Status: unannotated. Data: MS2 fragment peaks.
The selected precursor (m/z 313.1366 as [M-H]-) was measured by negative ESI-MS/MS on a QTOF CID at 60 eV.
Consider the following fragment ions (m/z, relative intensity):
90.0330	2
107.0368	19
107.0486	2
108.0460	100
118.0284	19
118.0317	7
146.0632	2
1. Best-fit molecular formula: C15H20F2N2O3
2. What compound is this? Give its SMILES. CC1CN(C(C)C(=O)Nc2ccccc2OC(F)F)CC1O
